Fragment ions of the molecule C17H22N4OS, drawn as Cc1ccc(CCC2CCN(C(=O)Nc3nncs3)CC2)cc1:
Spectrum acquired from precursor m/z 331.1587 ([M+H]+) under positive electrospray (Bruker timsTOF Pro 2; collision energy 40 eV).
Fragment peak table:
{m=77.0385 i=0.03 | m=79.0543 i=0.03 | m=91.0544 i=0.03 | m=103.0544 i=0.03 | m=105.0701 i=1.00 | m=119.0862 i=0.06 | m=127.9918 i=0.06 | m=131.0859 i=0.38 | m=143.0860 i=0.07 | m=145.1018 i=0.22 | m=157.1016 i=0.04 | m=159.1167 i=0.09 | m=185.1330 i=0.06 | m=204.1750 i=0.06 | m=230.1546 i=0.03}
CCS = 188.5
